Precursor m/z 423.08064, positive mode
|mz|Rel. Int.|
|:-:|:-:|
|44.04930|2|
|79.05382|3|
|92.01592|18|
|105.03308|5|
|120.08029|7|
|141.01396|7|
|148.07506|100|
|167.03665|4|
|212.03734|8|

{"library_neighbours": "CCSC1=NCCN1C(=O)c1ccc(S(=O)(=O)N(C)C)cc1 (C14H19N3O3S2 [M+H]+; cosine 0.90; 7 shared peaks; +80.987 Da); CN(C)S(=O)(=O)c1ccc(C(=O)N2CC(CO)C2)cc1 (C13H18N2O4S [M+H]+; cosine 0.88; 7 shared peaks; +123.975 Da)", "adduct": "[M+H]+", "formula": "C19H16F2N2O5S", "fragments": "212.03734 C9H10NO3S+, 105.03308 C7H5O+, 92.01592 C2H6NOS+", "diagnostic_ions": "105.03308 = benzoyl", "smiles": "CN(C)S(=O)(=O)c1ccc(C(=O)OCc2cc(-c3ccc(F)cc3F)on2)cc1", "instrument": "Orbitrap ID-X", "collision_energy": "NCE 60%"}
